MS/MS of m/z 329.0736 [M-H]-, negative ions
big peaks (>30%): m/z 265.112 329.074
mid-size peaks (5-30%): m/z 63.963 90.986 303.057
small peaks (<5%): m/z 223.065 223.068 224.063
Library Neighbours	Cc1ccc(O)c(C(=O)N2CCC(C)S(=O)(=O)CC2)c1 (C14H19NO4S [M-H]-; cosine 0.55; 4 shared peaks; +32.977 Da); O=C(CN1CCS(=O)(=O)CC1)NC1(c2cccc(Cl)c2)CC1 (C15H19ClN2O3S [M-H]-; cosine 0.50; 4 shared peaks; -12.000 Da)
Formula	C14H19ClN2O3S
Name	N-[(4-chlorophenyl)methyl]-2-(1,1-dioxo-1lambda6,4-thiazepan-4-yl)acetamide
Smiles	O=C(CN1CCCS(=O)(=O)CC1)NCc1ccc(Cl)cc1
Instrument	Bruker timsTOF Pro 2
Collision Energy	20 eV
Ccs	176.5
